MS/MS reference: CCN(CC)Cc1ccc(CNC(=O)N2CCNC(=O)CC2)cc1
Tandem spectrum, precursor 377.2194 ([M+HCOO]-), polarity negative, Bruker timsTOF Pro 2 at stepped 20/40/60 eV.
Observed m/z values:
113.0714 (48, C5H9N2O-), 260.1747 (3, C15H22N3O-), 331.2153 (100, C18H27N4O2-)
